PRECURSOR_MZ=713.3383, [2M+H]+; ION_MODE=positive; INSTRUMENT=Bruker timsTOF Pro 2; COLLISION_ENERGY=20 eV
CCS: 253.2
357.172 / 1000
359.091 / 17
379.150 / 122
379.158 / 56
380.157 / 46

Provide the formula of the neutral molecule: C19H21FN4O2
